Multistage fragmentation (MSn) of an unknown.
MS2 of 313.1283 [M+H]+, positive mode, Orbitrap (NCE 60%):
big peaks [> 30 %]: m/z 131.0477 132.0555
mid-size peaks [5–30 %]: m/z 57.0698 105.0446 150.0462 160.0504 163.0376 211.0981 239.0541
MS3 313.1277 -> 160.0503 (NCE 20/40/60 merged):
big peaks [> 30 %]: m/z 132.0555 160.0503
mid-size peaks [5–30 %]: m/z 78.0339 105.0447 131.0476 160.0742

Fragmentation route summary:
C14H16F3N4O+ -(C6H10F3N)-> C8H6N3O+
Question: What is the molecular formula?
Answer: C14H15F3N4O
Question: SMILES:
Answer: CC(C)(C)C(NC(=O)c1ccnc2nccnc12)C(F)(F)F
